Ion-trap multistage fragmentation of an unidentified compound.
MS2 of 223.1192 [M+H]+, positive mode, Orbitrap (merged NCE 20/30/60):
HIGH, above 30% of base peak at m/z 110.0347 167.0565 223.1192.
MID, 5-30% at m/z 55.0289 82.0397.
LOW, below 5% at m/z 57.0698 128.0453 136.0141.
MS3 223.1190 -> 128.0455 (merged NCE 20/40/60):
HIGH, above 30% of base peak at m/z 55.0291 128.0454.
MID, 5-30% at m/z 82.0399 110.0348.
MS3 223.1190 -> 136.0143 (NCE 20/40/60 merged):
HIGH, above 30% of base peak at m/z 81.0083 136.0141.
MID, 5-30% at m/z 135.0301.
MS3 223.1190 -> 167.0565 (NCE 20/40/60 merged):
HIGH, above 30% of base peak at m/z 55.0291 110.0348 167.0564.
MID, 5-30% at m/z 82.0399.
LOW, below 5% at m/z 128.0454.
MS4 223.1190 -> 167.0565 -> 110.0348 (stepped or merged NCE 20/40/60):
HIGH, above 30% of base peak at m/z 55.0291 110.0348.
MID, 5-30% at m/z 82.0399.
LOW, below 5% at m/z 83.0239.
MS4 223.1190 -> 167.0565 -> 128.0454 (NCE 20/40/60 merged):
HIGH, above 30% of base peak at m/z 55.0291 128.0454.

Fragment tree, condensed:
C10H15N4O2+ -(C5H13N)-> C5H2N3O2+
C10H15N4O2+ -(C4H8)-> C6H7N4O2+ -(C2H3NO)-> C4H4N3O+
C10H15N4O2+ -(C4H8)-> C6H7N4O2+ -(C2HN)-> C4H6N3O2+
Q: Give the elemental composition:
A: C10H14N4O2
Q: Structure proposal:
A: CC(C)Cn1c(=O)n(C)c(=O)c2[nH]cnc21
Q: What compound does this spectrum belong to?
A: 3-Isobutyl-1-methylxanthine
